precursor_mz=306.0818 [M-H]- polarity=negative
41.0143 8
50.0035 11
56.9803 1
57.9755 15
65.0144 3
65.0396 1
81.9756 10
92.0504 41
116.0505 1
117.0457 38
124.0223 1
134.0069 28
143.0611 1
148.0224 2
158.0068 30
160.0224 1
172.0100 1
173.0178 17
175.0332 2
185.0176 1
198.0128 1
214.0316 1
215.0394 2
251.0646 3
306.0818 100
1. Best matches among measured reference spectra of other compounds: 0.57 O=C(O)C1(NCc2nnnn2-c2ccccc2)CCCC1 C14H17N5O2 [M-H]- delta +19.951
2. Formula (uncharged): C16H13N5S
3. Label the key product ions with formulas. 134.0069 C7H4NS-; 92.0504 C6H6N-; 65.0144 C3HN2-
4. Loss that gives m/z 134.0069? C9H8N4
5. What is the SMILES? Nc1[nH]nc(Nc2ccccc2)c1-c1nc2ccccc2s1
6. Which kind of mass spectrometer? Orbitrap ID-X, MSn scans merged into one pseudo-MS2
7. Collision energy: merged NCE 20/40/60
